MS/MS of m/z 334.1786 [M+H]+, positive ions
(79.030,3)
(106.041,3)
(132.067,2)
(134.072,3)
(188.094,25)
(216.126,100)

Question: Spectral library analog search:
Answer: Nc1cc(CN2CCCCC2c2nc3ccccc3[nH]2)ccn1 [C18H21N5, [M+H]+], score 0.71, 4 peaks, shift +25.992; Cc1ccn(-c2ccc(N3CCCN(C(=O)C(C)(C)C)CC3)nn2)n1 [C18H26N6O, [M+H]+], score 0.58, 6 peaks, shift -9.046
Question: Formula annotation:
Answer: C18H19N7
Question: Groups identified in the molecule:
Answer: benzene ring; imidazole; pyrazole
Question: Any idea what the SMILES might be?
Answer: Cc1ccn(-c2ccc(NCCCn3cnc4ccccc43)nn2)n1
Question: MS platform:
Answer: Bruker timsTOF Pro 2
Question: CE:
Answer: stepped 20/40/60 eV
Question: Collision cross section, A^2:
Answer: 179.1
